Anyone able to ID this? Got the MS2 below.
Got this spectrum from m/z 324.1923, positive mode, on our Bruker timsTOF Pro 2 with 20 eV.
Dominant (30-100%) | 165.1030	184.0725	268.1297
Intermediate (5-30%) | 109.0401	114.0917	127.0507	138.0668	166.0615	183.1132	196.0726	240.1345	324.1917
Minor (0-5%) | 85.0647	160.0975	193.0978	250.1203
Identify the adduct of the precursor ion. [M+H]+
Monoisotopic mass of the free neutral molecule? 323.1845
Identify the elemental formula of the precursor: C16H26N3O4+
Main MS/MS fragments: 268.1297 C12H18N3O4+, 196.0726 C8H10N3O3+, 184.0725 C7H10N3O3+, 166.0615 C7H8N3O2+, 165.1030 C9H13N2O+, 138.0668 C6H8N3O+, 114.0917 C6H12NO+, 109.0401 C5H5N2O+
Interpret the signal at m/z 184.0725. C7H10N3O3+
Losses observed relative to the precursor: C4H8 (butene) to 268.1297
What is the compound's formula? C16H25N3O4
Unsaturation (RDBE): 6
Functional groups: carboxylic acid; amide; pyrazole
Give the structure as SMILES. Cc1cc(C(=O)N(CC(=O)O)C2CCOCC2)nn1C(C)(C)C
